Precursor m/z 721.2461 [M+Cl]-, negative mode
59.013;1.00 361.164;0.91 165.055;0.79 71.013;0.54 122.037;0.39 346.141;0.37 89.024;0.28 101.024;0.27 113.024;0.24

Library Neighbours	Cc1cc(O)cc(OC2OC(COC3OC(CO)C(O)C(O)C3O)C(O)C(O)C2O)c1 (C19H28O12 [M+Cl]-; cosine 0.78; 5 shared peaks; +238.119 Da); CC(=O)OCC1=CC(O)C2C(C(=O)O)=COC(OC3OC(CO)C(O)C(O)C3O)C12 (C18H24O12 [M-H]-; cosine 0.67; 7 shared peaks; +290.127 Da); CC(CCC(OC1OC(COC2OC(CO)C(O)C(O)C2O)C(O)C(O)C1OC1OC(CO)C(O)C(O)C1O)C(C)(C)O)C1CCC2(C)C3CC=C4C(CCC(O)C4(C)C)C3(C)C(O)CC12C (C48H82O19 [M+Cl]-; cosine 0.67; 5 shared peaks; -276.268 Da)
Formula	C32H46O16
Fragments	122.037 C7H6O2-; 113.024 C5H5O3-; 101.024 C4H5O3-; 89.024 C3H5O3-; 71.013 C3H3O2-; 59.013 C2H3O2-
Class	Lignan glycosides
Groups	phenol; alcohol; methoxy; glycoside; benzene ring
Smiles	COc1cc(CC(COC2OC(CO)C(O)C(O)C2O)C(COC2OC(CO)C(O)C(O)C2O)Cc2ccc(O)c(OC)c2)ccc1O
Name	Secoisolariciresinol diglucoside
Main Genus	Linum
Instrument	Orbitrap ID-X
Collision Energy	60% (normalized)
